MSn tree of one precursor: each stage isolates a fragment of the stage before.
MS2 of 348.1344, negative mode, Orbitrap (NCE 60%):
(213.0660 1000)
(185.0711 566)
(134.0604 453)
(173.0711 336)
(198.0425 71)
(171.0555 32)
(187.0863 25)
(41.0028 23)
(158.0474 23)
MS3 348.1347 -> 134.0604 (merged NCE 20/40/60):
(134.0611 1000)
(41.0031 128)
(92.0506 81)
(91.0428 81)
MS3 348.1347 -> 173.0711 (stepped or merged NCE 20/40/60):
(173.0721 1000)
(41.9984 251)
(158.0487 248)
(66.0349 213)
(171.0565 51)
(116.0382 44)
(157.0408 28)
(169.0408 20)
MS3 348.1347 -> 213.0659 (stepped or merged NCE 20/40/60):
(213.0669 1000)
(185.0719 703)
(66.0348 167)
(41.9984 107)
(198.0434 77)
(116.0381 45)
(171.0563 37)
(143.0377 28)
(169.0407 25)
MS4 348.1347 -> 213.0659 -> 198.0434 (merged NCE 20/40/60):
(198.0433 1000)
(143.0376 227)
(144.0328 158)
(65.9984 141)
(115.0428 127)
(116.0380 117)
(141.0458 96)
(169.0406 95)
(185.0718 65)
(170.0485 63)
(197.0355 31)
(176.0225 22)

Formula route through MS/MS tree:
C20H18N3O3- -(C12H10N2O2)-> C8H8NO-
C20H18N3O3- -(C10H9NO2)-> C10H9N2O-
C20H18N3O3- -(C8H9NO)-> C12H9N2O2- -(CH3)-> C11H6N2O2-
Adduct: [M-H]-
Formula: C20H19N3O3
Smiles: CCc1nc(OCC(=O)Nc2cccc(C(C)=O)c2)c2ccccc2n1
